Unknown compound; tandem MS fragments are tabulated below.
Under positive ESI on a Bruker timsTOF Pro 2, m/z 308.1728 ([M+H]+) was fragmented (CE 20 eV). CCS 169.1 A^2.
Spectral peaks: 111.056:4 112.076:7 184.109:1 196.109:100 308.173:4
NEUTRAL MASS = 307.1644
PRECURSOR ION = C14H22N5O3+
FRAGMENTS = 196.109 C9H14N3O2+; 112.076 C6H10NO+; 111.056 C5H7N2O+
FORMULA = C14H21N5O3
RDBE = 7
GROUPS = tertiary amine, morpholine
SMILES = CCCc1nc(CN2CC(C)OC(c3nnc(C)o3)C2)no1
NAME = (2R,6R)-2-methyl-6-(5-methyl-1,3,4-oxadiazol-2-yl)-4-[(5-propyl-1,2,4-oxadiazol-3-yl)methyl]morpholine
